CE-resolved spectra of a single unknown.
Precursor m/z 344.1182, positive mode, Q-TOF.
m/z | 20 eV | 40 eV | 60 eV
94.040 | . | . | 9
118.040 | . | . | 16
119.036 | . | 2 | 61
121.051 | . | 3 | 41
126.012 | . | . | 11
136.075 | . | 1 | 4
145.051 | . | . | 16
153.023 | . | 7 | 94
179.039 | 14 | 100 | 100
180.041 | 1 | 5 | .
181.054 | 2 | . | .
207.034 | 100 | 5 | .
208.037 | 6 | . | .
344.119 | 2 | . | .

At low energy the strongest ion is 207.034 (C8H7N4OS+), but at high energy 179.039 (C7H7N4S+) outgrows it.
1. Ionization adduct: [M+H]+
2. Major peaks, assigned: 207.034 C8H7N4OS+; 179.039 C7H7N4S+; 153.023 C5H5N4S+; 121.051 C5H5N4+; 119.036 C5H3N4+
3. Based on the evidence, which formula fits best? C16H17N5O2S
4. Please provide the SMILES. CCOc1ccccc1NC(=O)C(C)Sc1ncnc2[nH]cnc12
